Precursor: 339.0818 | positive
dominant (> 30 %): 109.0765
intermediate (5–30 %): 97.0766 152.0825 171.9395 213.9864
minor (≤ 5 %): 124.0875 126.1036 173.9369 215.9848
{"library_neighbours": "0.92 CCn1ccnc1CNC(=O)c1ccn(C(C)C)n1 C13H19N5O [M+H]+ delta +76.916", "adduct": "[M+H]+", "formula": "C14H19BrN4O", "fragments": "213.9864 C8H9BrNO+; 171.9395 C5H3BrNO+; 152.0825 C7H10N3O+; 109.0765 C6H9N2+; 97.0766 C5H9N2+", "smiles": "Cc1c(CNC(=O)c2cc(Br)cn2C(C)C)cnn1C", "instrument": "Bruker timsTOF Pro 2", "collision_energy": "40 eV", "ccs": "182.7"}
